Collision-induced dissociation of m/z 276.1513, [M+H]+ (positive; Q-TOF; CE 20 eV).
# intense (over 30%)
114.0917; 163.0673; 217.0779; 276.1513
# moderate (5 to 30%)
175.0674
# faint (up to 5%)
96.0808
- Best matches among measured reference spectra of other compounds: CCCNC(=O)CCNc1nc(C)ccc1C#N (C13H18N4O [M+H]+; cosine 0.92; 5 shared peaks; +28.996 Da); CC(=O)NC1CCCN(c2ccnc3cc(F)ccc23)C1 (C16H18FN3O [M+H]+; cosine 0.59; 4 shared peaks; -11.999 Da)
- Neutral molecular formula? C15H18FN3O
- Major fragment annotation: 217.0779 C12H10FN2O+; 163.0673 C9H8FN2+; 114.0917 C6H12NO+
- Elucidated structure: CCCNC(=O)CCNc1ccc2ccc(F)cc2n1
